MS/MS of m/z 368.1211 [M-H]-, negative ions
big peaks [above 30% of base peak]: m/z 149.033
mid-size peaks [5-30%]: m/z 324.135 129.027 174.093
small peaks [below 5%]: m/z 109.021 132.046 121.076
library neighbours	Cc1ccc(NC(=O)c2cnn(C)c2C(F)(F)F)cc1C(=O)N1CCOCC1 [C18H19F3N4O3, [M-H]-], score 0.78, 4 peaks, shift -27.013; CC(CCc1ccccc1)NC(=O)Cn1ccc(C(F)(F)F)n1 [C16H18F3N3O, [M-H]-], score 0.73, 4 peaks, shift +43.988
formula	C17H18F3N3O3
fragments	324.135 C16H17F3N3O-, 174.093 C11H12NO-, 149.033 C5H4F3N2-, 129.027 C5H3F2N2-
smiles	c1ccc(NC(=O)C(C)(C)n2cc(C)c(C(F)(F)F)n2)cc1CC(=O)O
instrument	Bruker timsTOF Pro 2
collision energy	40 eV
ccs	189.3
